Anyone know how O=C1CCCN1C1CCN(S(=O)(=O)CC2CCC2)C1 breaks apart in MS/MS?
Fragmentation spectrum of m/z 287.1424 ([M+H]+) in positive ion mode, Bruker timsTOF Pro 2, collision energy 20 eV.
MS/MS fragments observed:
69.070 28
126.092 44
138.092 49
150.078 20
155.118 999
183.059 498
201.070 115
223.180 30
287.142 363
CCS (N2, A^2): 163.2
